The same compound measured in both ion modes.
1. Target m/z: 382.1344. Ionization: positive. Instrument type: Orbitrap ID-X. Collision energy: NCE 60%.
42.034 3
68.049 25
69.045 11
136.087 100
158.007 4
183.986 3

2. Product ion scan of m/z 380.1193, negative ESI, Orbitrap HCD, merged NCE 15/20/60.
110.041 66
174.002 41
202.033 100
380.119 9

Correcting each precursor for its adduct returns 381.1271 from 382.1344 as [M+H]+; 381.1266 from 380.1193 as [M-H]-.
Q: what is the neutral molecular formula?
C16H20FN5O3S
Note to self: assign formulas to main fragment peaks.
from the [M+H]+ precursor, 183.986 C7H3FNO2S+; 158.007 C6H5FNOS+; 136.087 C7H10N3+; 69.045 C3H5N2+; 68.049 C4H6N+
Structure, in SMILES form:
CCS(=O)(=O)c1cc(F)ccc1NC(=O)NC1CCCn2nc(C)nc21
